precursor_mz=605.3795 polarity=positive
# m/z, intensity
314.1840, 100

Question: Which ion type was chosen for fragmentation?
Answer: [2M+Na]+
Question: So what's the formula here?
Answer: C16H25N3O2
Question: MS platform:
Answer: Bruker timsTOF Pro 2
Question: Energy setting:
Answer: 20/40/60 eV combined
Question: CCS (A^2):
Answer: 255.8
